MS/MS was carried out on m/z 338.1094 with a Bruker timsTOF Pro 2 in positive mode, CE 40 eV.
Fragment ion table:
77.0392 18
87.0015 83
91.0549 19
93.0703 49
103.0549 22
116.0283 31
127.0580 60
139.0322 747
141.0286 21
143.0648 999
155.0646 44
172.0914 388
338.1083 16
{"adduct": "[M+H]+", "neutral_mass": "337.1016", "precursor_ion": "C16H21ClN3OS+", "formula": "C16H20ClN3OS", "groups": "amide; benzene ring; aryl chloride", "smiles": "Cc1ccc(CC(=O)NCc2nnc(C(C)(C)C)s2)cc1Cl"}
